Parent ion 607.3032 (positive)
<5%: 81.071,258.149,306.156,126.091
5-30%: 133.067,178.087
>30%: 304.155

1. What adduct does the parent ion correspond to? [2M+H]+
2. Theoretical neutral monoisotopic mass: 303.1471
3. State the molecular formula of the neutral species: C17H21NO4
4. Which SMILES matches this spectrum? O=C(Cc1ccc2c(c1)CCO2)NC1CCC(C(=O)O)CC1
5. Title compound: 4-[2-(2,3-dihydro-1-benzofuran-5-yl)acetamido]cyclohexane-1-carboxylic acid
6. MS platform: Bruker timsTOF Pro 2
7. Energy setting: stepped 20/40/60 eV
8. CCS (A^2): 263.4
